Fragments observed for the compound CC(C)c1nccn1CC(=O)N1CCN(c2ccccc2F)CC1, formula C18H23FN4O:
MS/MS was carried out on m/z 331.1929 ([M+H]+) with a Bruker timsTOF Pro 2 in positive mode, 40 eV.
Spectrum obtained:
strong (>30%): 150.072, 151.085, 179.098, 331.194
medium (5-30%): 122.041, 124.056, 178.091, 193.114
